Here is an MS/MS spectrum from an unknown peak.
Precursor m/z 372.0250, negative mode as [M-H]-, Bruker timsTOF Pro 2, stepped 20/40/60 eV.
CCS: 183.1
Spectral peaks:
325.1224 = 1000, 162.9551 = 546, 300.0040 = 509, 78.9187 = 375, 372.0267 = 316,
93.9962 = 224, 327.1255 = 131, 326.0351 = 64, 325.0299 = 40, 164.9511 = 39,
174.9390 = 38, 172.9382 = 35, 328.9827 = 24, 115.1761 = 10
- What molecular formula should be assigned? C15H17BrFNO4
- Canonical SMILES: O=C(O)CCN(C(=O)c1cc(F)ccc1Br)C1CCOCC1
- Name: 3-[1-(2-bromo-5-fluorophenyl)-N-(oxan-4-yl)formamido]propanoic acid
